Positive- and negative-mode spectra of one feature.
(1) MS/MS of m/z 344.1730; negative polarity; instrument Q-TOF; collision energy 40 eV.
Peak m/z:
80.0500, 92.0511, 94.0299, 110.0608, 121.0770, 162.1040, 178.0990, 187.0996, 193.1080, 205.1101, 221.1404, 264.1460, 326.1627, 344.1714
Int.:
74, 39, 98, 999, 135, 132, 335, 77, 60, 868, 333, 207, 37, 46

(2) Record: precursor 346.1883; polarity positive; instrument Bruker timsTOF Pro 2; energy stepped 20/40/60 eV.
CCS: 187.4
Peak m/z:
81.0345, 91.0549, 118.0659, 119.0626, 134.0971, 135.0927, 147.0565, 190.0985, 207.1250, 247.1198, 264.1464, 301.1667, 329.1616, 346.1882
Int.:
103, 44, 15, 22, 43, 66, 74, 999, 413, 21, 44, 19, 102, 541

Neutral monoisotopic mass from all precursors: 345.1803 from 344.1730 as [M-H]-; 345.1810 from 346.1883 as [M+H]+.
{"formula": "C17H23N5O3", "fragments": "from the [M-H]- precursor, 264.1460 C12H18N5O2-, 221.1404 C11H17N4O-, 205.1101 C10H13N4O-, 178.0990 C9H12N3O-, 110.0608 C6H8NO-", "smiles": "CN(Cc1ccco1)C(=O)CN1CCCC(c2cc(C(N)=O)[nH]n2)C1"}
